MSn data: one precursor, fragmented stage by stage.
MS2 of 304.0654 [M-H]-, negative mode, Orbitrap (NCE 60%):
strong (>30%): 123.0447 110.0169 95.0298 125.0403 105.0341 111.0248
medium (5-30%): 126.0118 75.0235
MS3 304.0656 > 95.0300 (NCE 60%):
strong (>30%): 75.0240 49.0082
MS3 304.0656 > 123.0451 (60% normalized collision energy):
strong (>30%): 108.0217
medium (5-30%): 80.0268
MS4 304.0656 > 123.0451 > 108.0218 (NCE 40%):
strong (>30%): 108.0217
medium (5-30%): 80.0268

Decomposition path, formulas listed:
C12H15FNO5S- -(C6H11NO5S)-> C6H4F-
FORMULA: C12H16FNO5S
SMILES: CCCN(CC(=O)O)S(=O)(=O)c1ccc(OC)c(F)c1
NAME: 2-(N-propyl-3-fluoro-4-methoxybenzenesulfonamido)acetic acid
